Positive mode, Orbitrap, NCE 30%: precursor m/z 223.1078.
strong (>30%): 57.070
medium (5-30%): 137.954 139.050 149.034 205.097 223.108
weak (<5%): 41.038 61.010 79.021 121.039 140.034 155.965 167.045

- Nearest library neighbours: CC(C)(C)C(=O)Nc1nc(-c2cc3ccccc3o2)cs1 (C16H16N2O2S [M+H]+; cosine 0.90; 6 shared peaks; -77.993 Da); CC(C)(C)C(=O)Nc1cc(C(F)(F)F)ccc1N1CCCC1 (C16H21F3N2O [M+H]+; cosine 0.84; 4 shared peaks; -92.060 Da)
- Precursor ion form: [M+H]+
- Formulas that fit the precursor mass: C11H14N2O3 (+0.4 ppm), C9H16F2N2S (+1.3 ppm), C6H15ClN6O (+4.2 ppm); 4 CHNOPSFCl formulas within 5 ppm
- Composition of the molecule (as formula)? C11H14N2O3
- Is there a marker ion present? 57.070 = butyl cation
- Substructure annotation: carboxylic acid, amide, pyridine
- 2D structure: CC(C)(C)C(=O)Nc1ccc(C(=O)O)cn1
